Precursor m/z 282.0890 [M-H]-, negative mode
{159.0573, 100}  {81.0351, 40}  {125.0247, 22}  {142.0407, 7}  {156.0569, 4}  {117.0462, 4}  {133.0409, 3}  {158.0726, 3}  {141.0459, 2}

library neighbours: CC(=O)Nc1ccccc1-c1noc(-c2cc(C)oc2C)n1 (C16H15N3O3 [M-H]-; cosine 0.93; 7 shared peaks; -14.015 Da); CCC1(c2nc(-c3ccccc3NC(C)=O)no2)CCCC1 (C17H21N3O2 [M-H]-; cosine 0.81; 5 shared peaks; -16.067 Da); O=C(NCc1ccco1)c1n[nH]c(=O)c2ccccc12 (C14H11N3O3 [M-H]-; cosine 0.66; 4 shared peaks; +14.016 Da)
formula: C15H13N3O3
precursor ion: C15H12N3O3-
smiles: CC(=O)Nc1ccccc1-c1noc(-c2ccoc2C)n1
name: N-{2-[5-(2-methylfuran-3-yl)-1,2,4-oxadiazol-3-yl]phenyl}acetamide
instrument: Bruker timsTOF Pro 2
collision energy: 40 eV
ccs: 165.2
